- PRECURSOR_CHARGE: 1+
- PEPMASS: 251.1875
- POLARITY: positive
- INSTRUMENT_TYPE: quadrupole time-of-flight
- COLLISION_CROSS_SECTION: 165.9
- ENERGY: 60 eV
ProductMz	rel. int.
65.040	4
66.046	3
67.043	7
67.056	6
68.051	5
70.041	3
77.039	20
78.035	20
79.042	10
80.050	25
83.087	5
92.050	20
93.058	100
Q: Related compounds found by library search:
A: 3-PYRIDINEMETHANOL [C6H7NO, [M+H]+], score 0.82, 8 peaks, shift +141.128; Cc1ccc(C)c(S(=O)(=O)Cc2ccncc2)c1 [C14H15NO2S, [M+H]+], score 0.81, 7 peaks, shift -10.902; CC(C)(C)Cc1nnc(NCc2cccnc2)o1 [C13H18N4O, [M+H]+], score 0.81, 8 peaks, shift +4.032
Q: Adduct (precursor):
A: [M+H]+
Q: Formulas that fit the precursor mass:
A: C10H23FN4O2 (-1.1 ppm), C11H27N2O2P (-3.2 ppm), C13H22N4O (+3.4 ppm), C12H27ClN2O (-3.9 ppm), C12H26O5 (+8.8 ppm)
Q: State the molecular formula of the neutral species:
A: C13H22N4O
Q: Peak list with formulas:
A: 83.087 C6H11+, 67.056 C5H7+, 67.043 C4H5N+
Q: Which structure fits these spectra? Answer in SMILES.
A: c1c(C(C)NC2CCCCC2)nnn1C1COC1
